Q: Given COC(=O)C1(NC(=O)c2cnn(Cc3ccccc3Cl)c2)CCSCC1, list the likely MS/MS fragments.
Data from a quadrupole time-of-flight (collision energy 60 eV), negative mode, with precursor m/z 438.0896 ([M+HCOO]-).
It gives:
[79.031,0.20] [117.046,0.38] [189.022,0.99][C10H6ClN2-] [270.080,0.21][C15H13ClN3-]
[270.084,0.24] [286.037,1.00][C14H9ClN3O2-] [286.072,0.47] [286.077,0.33]
Ion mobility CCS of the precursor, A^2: 202.2
